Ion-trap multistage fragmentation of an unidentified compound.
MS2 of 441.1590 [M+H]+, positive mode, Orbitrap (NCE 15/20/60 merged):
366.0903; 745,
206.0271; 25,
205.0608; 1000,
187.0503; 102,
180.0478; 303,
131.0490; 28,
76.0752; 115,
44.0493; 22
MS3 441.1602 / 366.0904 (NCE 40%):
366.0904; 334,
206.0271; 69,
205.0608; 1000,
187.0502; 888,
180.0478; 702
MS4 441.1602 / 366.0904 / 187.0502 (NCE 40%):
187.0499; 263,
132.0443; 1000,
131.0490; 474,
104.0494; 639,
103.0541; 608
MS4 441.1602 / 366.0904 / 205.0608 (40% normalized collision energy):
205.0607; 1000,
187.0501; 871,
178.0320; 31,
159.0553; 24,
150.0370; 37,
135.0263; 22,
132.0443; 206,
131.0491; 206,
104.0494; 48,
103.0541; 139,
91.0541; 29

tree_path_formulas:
C22H25N4O4S+, minus C3H9NO gives C19H16N3O3S+, minus C9H9NOS gives C10H7N2O2+
Q: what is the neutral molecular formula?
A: C22H24N4O4S
Q: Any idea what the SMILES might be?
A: C(COC)NC(=O)c1c(NC(=O)c2cc(-c3ccccc3O)n[nH]2)sc2c1CCCC2
